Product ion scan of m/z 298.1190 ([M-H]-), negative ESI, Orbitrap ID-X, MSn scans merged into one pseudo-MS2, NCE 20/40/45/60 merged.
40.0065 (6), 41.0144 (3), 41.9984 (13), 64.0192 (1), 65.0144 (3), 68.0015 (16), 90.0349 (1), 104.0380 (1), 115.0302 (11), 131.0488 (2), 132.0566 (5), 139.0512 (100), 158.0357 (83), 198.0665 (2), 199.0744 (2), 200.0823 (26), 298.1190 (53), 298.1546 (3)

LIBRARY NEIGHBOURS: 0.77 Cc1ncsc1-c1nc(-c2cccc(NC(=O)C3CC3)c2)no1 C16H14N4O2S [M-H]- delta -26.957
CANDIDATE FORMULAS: C14H19F2N3S (-1.7 ppm), C11H17F4N3O2 (+2.0 ppm), C16H17N3O3 (-2.4 ppm); 15 CHNOPSFCl formulas within 5 ppm
FORMULA: C16H17N3O3
PRECURSOR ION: C16H16N3O3-
FRAGMENTS: 200.0823 C11H10N3O-; 158.0357 C8H4N3O-; 139.0512 C6H7N2O2-; 132.0566 C7H6N3-; 115.0302 C7H3N2-; 68.0015 C2N2O-; 41.9984 CNO-; 40.0065 CN2-
SMILES: O=C(Nc1cccc(-c2noc(C3CCCO3)n2)c1)C1CC1
